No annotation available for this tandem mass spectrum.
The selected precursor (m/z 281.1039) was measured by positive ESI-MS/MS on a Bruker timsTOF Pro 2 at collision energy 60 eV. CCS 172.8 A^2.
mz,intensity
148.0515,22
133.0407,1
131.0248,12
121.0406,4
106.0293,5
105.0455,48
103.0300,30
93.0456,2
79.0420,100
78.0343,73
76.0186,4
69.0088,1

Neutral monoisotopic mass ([M+H]+): 281.1039 - 1.0073 = 280.0966 Da
10 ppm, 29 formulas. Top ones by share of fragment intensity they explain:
C12H13FN4O3 -1.9 ppm, 100%
C15H12N4O2 +2.1 ppm, 100%
C8H9FN10O +7.6 ppm, 100%
C12H16N4O2S -9.9 ppm, 100%
Fragment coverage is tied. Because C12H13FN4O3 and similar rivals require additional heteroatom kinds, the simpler C15H12N4O2 is chosen (+2.1 ppm; RDBE 12).
Breaking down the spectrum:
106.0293 C6H4NO+, loss of C9H9N3O
105.0455 C6H5N2+, loss of C9H8N2O2
103.0300 C6H3N2+, loss of C9H10N2O2
79.0420 C5H5N+, loss of C10H8N3O2
78.0343 C5H4N+, loss of C10H9N3O2
Identity: N-[4-(4-methylphenyl)-1,2,5-oxadiazol-3-yl]pyridine-3-carboxamide, C15H12N4O2, structure c1cc(-c2nonc2NC(=O)c2cccnc2)ccc1C.
